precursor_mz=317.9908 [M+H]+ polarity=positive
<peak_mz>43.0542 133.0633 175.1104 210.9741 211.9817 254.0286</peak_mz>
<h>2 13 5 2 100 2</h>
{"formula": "C10H12BrN3O2S", "smiles": "CC(C)S(=O)(=O)n1c(N)nc2ccc(Br)cc21", "instrument": "Orbitrap ID-X", "collision_energy": "NCE 30%"}
